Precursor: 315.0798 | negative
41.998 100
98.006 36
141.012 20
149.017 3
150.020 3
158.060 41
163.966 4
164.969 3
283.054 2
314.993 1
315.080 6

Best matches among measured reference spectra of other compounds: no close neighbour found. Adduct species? [M-H]-. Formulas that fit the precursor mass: C11H17ClN6OS (-0.7 ppm), C11H23Cl2N2O2P (-1.1 ppm), C16H16N2O3S (-3.4 ppm), C13H18Cl2N4O (+4.1 ppm), C14H15F3N2OS (+4.3 ppm); 32 CHNOPSFCl formulas within 5 ppm. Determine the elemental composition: C16H16N2O3S. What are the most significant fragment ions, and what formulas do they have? 158.060 C10H8NO-, 98.006 C4H4NS-, 41.998 CNO-. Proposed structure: COC(CNC(=O)Nc1cccs1)c1cc2ccccc2o1. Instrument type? Orbitrap ID-X. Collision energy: 20% (normalized).
